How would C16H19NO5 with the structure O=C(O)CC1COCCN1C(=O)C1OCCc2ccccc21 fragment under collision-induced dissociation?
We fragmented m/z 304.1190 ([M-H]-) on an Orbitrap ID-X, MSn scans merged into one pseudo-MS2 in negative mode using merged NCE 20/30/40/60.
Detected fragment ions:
41.998:2[CNO-] 55.019:2[C3H3O-] 57.034:10[C3H5O-] 59.014:5[C2H3O2-] 60.045:2[C2H6NO-] 83.014:31[C4H3O2-] 115.055:5[C9H7-] 131.050:4[C9H7O-] 133.066:15[C9H9O-] 144.067:100[C6H10NO3-] 202.087:7[C12H12NO2-] 260.129:35[C15H18NO3-] 304.120:33[C16H18NO5-]
